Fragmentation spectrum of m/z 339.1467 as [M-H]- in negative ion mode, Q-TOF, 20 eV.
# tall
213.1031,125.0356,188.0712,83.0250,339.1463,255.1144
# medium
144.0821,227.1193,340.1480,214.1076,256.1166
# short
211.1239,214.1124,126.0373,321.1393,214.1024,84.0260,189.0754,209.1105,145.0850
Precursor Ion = C18H19N4O3-
Formula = C18H20N4O3
Rdbe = 11
Groups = amide; benzene ring; indole; morpholine
Smiles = Cc1cc(C)c2cc(C(=O)N3CCOC(c4nnc(C)o4)C3)[nH]c2c1
